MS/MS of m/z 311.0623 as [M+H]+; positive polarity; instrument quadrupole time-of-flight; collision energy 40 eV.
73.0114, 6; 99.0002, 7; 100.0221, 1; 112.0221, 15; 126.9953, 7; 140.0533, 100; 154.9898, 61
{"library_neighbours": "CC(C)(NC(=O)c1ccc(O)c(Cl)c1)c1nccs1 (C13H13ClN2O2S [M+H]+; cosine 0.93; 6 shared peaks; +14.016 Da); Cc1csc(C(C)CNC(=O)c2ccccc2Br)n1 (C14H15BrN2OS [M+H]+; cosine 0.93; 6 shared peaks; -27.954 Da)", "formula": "C14H15ClN2O2S", "fragments": "154.9898 C7H4ClO2+, 140.0533 C7H10NS+, 112.0221 C5H6NS+", "groups": "amide; phenol; benzene ring; thiazole; aryl chloride", "smiles": "CCC(NC(=O)c1ccc(O)c(Cl)c1)c1ncc(C)s1"}
